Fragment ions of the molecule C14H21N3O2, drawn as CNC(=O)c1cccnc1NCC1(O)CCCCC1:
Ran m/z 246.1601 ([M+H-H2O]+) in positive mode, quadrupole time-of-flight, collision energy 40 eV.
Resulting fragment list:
215.1179[22.9]
187.1232[6.2]
173.0706[4.7]
164.0813[8.4]
159.0559[24.2]
147.0559[19.3]
146.0719[6.0]
135.0554[21.9]
133.0402[60.1]
121.0400[100.0]
107.0604[5.8]
106.0291[25.2]
95.0857[36.5]
93.0695[8.6]
93.0452[26.2]
83.0855[4.7]
81.0699[11.1]
79.0542[6.1]
78.0339[9.2]
67.0545[12.5]
CCS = 153.6
